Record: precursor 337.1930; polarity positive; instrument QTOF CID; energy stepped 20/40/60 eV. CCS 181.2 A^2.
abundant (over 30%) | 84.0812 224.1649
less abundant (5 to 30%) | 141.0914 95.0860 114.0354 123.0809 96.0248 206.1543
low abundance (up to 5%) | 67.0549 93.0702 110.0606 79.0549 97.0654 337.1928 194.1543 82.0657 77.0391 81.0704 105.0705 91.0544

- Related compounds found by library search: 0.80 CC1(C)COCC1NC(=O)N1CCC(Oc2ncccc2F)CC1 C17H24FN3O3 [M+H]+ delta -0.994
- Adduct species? [M+H]+
- Formulas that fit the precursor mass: C18H25FN2O3 (+2.4 ppm), C8H23F3N8O3 (+3.6 ppm), C14H24N8S (+3.7 ppm), C18H28N2O2S (-4.2 ppm), C13H26ClFN6O (+4.9 ppm); 33 CHNOPSFCl formulas within 10 ppm
- Formula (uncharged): C18H25FN2O3
- Total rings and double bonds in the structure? 7
- Elucidated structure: O=C(CCC1CCOCC1)N1CCC(Oc2ncccc2F)CC1
